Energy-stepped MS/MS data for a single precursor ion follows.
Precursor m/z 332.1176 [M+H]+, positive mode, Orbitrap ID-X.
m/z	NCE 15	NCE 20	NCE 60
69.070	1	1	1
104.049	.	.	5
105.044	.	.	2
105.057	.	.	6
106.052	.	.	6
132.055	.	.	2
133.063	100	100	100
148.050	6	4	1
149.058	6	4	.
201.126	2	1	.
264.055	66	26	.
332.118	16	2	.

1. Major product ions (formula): 264.055 C10H10N5O2S+; 133.063 C7H7N3+
2. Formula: C15H17N5O2S
3. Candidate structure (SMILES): O=S(=O)(Nc1cccc2cn[nH]c12)c1ccnn1CC1CCC1
